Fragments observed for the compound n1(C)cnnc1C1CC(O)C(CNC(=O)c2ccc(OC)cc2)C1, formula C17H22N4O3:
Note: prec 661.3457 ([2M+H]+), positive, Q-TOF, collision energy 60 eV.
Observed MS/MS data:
mz 107.049 intensity 3; mz 135.045 intensity 100; mz 150.103 intensity 3; mz 162.104 intensity 21; mz 179.130 intensity 9; mz 180.113 intensity 7; mz 313.167 intensity 27; mz 314.152 intensity 2; mz 331.178 intensity 24
